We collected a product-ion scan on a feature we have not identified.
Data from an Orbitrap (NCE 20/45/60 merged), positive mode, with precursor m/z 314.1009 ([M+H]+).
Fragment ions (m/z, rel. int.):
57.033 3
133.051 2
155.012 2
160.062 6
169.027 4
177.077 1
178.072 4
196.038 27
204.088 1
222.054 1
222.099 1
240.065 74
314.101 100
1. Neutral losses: C3H6O2 (C3H6O2 (methyl acetate or propionic acid)) to 240.065
2. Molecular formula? C12H16ClN5O3
3. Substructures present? alcohol; aniline nitrogen; morpholine; imidazole; pyrimidine; aryl chloride
4. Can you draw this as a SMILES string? OCC(O)Cn1cnc(Cl)c2nc(N3CCOCC3)nc1-2
5. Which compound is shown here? 3-[6-chloro-8-(4-morpholinyl)-3H-purin-3-yl]-1,2-propanediol
